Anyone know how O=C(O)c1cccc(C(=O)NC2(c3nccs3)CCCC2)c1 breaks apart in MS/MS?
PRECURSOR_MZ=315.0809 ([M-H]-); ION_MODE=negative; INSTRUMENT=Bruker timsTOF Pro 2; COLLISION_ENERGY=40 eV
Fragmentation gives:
- over 30%: 119.038
- 5 to 30%: 271.090	228.083	159.056	237.104	271.078
- up to 5%: 315.077	213.102	159.060	237.097	83.991
